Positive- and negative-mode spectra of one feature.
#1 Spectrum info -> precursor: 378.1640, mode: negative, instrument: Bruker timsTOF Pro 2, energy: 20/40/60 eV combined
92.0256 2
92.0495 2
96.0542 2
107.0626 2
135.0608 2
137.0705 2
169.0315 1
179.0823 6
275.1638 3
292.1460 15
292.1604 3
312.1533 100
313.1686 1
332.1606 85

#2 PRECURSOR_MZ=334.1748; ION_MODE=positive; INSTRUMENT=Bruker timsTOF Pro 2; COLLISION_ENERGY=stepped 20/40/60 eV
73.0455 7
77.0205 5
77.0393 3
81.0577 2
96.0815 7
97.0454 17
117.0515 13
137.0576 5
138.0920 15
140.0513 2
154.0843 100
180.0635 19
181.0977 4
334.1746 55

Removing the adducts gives 333.1658 from 378.1640 as [M+HCOO]-, 333.1675 from 334.1748 as [M+H]+.
formula: C15H22F3N3O2
fragments: from the [M+H]+ precursor, 180.0635 C7H9F3NO+; 154.0843 C6H11F3N+; 117.0515 C6H7F2+; 97.0454 C6H6F+; 96.0815 C6H10N+
smiles: Cc1noc(C)c1C(C)CNC(=O)N1CC(C)(CC(F)(F)F)C1
